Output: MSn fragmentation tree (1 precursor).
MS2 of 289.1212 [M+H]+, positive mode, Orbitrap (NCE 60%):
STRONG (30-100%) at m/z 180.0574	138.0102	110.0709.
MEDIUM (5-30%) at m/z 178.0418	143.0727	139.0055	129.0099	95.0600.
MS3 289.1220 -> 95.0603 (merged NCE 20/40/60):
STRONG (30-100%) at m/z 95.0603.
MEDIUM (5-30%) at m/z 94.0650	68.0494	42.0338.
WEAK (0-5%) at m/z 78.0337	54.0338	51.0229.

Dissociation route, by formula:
C15H18ClN4+ -(C10H11ClN2)-> C5H7N2+
- Formula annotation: C15H17ClN4
- Give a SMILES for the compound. Cc1nccc(NC2CCN(c3ccc(Cl)cc3)C2)n1
